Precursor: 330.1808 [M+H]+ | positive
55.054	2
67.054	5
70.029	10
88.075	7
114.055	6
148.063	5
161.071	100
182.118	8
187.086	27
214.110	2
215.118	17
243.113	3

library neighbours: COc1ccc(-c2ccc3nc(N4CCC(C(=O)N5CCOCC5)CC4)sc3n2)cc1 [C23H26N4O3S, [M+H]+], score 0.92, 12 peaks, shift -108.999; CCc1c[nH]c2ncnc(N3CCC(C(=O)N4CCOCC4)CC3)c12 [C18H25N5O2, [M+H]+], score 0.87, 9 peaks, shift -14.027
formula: C18H23N3O3
fragments: 215.118 C13H15N2O+, 187.086 C11H11N2O+, 182.118 C10H16NO2+, 161.071 C9H9N2O+, 114.055 C5H8NO2+, 88.075 C4H10NO+, 70.029 C3H4NO+, 67.054 C5H7+
rdbe: 9
smiles: Cc1ccc2oc(N3CCC(C(=O)N4CCOCC4)CC3)nc2c1
instrument: Orbitrap ID-X
collision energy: NCE 60%
